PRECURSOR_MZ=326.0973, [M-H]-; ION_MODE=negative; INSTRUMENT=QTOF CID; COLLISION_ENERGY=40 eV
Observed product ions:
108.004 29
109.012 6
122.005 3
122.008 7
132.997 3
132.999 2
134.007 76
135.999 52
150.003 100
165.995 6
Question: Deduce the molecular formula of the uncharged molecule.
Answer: C17H17N3O2S
Question: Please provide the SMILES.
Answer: O(CC)NC(=O)c1ccc(SCc2cn3ccccc3n2)cc1
Question: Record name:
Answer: N-ethoxy-4-[({imidazo[1,2-a]pyridin-2-yl}methyl)sulfanyl]benzamide
